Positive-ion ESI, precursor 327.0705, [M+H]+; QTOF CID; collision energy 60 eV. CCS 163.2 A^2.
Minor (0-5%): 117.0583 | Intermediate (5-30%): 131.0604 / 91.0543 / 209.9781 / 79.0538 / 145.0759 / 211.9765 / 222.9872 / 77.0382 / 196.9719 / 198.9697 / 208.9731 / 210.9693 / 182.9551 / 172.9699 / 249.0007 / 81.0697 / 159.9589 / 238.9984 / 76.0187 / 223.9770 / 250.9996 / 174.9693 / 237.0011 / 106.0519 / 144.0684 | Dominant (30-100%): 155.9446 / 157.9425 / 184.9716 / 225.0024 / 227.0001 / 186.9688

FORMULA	C14H19BrN2O2
SMILES	OC1CCOCC1C1CCCN1c1ccc(Br)cn1
